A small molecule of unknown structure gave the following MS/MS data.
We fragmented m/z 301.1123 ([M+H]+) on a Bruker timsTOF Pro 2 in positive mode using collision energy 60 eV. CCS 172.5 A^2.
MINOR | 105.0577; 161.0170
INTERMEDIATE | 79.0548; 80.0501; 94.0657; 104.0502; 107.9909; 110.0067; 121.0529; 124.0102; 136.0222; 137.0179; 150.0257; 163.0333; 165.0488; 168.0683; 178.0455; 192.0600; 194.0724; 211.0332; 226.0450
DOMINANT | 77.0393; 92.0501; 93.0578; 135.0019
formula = C15H16N4OS
groups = alcohol; aniline nitrogen; pyridine; thiophene; pyrimidine
smiles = CCc1nc(NCc2cccc(CO)n2)c2ccsc2n1
